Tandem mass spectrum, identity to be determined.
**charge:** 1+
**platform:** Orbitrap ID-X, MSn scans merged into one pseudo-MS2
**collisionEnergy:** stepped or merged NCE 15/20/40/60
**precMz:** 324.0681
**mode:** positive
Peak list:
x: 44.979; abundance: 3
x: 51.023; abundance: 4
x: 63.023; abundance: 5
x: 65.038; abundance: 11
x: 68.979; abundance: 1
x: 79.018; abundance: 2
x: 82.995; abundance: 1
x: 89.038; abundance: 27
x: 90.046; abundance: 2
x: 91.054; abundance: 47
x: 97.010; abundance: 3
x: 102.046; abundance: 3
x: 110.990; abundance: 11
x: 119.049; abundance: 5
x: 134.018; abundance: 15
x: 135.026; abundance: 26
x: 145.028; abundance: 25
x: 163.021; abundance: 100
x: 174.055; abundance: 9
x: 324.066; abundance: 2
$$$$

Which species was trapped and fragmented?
[M+H]+
What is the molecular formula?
C18H13NO3S
Can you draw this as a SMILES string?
c1(CNC(=O)c2cc3ccccc3o2)cc(-c2ccco2)cs1
